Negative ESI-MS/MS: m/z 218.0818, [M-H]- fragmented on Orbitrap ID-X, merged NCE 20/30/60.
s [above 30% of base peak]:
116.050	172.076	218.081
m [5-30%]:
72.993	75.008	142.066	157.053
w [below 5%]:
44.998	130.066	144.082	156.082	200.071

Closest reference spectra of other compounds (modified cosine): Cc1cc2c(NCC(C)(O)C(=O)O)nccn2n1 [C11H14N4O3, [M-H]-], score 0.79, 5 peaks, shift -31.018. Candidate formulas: C10H15F2NS (-1.1 ppm), C7H14ClN5O (+1.8 ppm), C12H13NO3 (-2.1 ppm), C6H14N5O2P (+2.6 ppm), C7H13F4NO2 (+3.8 ppm). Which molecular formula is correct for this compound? C12H13NO3. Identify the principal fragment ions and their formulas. 172.076 C11H10NO-, 157.053 C10H7NO-, 142.066 C10H8N-, 116.050 C8H6N-, 72.993 C2HO3-. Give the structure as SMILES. c1(C(C)C(O)C(=O)O)c[nH]c2ccccc12. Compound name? 2-hydroxy-3-(1H-indol-3-yl)butanoic acid.
